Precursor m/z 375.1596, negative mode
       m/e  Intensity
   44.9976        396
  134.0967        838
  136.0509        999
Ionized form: [M+Cl]-. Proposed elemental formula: C19H24N4O2. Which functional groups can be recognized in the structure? amide; benzene ring; piperidine. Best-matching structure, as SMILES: CC(C)c1cccc(NC(=O)C2CCCN(c3cn[nH]c(=O)c3)C2)c1. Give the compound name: 1-(6-OXO-1,6-DIHYDROPYRIDAZIN-4-YL)-N-[3-(PROPAN-2-YL)PHENYL]PIPERIDINE-3-CARBOXAMIDE. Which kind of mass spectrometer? Orbitrap ID-X. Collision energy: 60% (normalized).
